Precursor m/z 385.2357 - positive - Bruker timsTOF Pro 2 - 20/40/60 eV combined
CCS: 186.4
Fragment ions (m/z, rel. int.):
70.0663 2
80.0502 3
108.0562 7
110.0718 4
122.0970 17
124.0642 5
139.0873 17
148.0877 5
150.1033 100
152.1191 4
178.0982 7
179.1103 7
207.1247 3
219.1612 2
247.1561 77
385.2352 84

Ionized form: [M+H]+
What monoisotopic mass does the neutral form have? 384.2274
Candidate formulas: C20H28N6O2 (+2.7 ppm), C13H33FN8S2 (+8.0 ppm), C18H27F3N6 (+9.1 ppm); 52 CHNOPSFCl formulas within 10 ppm
Formula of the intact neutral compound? C20H28N6O2
Detected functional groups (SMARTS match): lactam, tertiary amine, pyridine, pyrrolidine, pyrazole
Translate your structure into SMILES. C1CN(C2CCCN(c3cnn(C)c3)C2=O)CC1Oc1cccnc1N(C)C
